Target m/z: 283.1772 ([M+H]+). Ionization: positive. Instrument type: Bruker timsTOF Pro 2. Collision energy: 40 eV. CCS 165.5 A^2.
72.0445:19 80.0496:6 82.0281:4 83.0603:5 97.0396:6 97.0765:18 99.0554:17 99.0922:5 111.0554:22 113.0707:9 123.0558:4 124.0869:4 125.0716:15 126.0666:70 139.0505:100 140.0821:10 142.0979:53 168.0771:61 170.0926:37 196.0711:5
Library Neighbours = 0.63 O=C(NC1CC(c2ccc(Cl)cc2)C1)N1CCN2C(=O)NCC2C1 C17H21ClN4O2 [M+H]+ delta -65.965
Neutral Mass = 282.1692
Candidate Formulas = C10H23FN4O4 (-1.5 ppm), C13H22N4O3 (+2.6 ppm), C13H22F4N2 (-7.0 ppm), C13H25ClF2N2 (+8.8 ppm); 11 CHNOPSFCl formulas within 10 ppm
Formula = C13H22N4O3
Precursor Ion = C13H23N4O3+
Fragments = 170.0926 C7H12N3O2+, 168.0771 C7H10N3O2+, 142.0979 C6H12N3O+, 139.0505 C6H7N2O2+, 126.0666 C5H8N3O+
Smiles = CCN(C(=O)N1CCN2C(=O)C(=O)NCC2C1)C(C)C
